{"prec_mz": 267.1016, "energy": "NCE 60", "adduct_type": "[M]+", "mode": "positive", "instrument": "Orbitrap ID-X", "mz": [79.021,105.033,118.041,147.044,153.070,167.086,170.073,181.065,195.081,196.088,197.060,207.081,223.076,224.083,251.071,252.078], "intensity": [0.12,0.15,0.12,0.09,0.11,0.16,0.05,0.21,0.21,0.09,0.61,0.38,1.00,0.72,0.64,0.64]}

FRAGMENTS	252.078 C16H12O3+, 251.071 C16H11O3+, 224.083 C15H12O2+, 223.076 C15H11O2+, 207.081 C15H11O+, 196.088 C14H12O+, 195.081 C14H11O+, 147.044 C9H7O2+
NEUTRAL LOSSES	CH3 (a methyl radical) to 252.078
FORMULA	C17H15O3+
CLASS	O-methylated flavonoids
SMILES	COc1c(C)c(O)cc2[o+]c(-c3ccccc3)ccc12
NAME	Dracorhodin
